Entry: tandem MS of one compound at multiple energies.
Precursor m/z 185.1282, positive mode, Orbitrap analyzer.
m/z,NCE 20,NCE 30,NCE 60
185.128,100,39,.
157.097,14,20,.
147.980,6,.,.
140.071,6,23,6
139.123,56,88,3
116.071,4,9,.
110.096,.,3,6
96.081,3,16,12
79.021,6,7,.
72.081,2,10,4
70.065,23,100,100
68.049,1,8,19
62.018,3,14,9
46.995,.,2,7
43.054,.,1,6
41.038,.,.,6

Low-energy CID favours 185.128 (C9H17N2O2+), whereas high-energy CID favours 70.065 (C4H8N+).
1. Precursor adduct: [M+H]+
2. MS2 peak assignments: 157.097 C7H13N2O2+, 140.071 C7H10NO2+, 139.123 C8H15N2+, 96.081 C6H10N+, 72.081 C4H10N+, 70.065 C4H8N+, 68.049 C4H6N+
3. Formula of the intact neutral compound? C9H16N2O2
4. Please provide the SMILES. O=C(O)C1CCCN1C1CCNC1
